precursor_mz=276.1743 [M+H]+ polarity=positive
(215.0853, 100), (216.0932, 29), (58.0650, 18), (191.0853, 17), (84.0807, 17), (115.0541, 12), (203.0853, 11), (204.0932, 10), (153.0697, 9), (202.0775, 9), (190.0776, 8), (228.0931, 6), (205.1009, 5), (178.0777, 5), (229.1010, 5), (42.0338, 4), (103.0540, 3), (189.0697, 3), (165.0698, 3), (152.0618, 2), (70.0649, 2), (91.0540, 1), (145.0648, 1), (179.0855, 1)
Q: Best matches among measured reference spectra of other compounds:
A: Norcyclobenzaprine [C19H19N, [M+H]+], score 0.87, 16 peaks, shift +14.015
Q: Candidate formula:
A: C20H21N
Q: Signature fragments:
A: 58.0650 = dimethyliminium
Q: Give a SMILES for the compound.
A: CN(C)CCC=C1c2ccccc2C=Cc2ccccc21
Q: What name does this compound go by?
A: cyclobenzaprine
Q: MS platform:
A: Orbitrap ID-X
Q: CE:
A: NCE 60%
